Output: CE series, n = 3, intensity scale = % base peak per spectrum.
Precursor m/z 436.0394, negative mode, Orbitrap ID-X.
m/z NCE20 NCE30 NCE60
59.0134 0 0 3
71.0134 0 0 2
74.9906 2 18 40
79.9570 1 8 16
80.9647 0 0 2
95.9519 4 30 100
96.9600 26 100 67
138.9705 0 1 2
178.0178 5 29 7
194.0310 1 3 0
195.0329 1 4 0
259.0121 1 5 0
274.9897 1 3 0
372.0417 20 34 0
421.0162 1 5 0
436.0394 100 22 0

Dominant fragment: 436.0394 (C12H22NO10S3-) at low energy, 95.9519 (O4S-) at high energy.
{"adduct": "[M-H]-", "fragments": "372.0417 C11H18NO9S2-, 178.0178 C5H8NO4S-, 96.9600 HO4S-, 95.9519 O4S-, 79.9570 O3S-, 74.9906 C2H3OS-", "formula": "C12H23NO10S3", "smiles": "C[S+]([O-])CCCCC(=NOS(=O)(=O)O)SC1OC(CO)C(O)C(O)C1O", "name": "Glucoraphanin"}
